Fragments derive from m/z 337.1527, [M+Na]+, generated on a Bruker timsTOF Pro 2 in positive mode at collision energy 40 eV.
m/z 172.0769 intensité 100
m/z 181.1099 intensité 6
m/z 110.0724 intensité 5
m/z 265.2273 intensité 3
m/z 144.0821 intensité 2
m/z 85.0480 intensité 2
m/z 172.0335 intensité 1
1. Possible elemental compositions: C10H24ClFN6O2 (+0.5 ppm), C18H22N2O3 (+1.4 ppm), C16H19FN6 (-6.5 ppm), C11H27N2O6P (+8.9 ppm); 36 CHNOPSFCl formulas within 10 ppm
2. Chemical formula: C18H22N2O3
3. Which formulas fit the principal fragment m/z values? 172.0769 C11H10NO+, 110.0724 C7H10O+
4. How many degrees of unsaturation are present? 9
5. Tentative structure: OC(=O)C(C)CN(C(=O)c1cn(CC)c2ccccc12)C1CC1
